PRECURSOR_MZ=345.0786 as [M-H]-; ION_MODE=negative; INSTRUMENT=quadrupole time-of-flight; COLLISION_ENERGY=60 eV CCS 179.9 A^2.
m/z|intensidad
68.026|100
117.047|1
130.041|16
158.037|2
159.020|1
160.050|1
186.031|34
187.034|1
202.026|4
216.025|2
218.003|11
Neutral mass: 346.0848
What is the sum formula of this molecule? C14H14N6O3S
Candidate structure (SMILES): COC(=O)c1cc(C)nc2nc(SCCn3cncn3)[nH]c(=O)c12
Name: methyl 7-methyl-4-oxo-2-{[2-(1H-1,2,4-triazol-1-yl)ethyl]sulfanyl}-3H,4H-pyrido[2,3-d]pyrimidine-5-carboxylate
